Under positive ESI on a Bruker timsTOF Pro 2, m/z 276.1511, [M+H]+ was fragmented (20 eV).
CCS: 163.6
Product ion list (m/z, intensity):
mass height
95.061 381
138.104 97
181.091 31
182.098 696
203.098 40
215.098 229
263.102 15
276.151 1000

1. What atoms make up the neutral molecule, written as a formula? C15H18FN3O
2. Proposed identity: 2-(2-fluorophenyl)-4-[(4-methyl-1H-pyrazol-3-yl)methyl]morpholine
3. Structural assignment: [nH]1cc(C)c(CN2CCOC(c3ccccc3F)C2)n1
